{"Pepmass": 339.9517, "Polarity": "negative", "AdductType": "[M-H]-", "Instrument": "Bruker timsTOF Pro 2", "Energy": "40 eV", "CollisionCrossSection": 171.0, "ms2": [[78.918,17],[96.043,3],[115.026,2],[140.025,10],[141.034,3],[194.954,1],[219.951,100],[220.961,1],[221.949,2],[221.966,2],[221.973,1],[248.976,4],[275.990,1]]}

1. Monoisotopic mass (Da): 340.9582
2. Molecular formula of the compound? C10H8BrN5O2S
3. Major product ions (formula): 78.918 Br-
4. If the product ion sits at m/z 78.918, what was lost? C10H7N5O2S
5. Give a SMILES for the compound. Cn1ncnc1NS(=O)(=O)c1cccc(Br)c1C#N
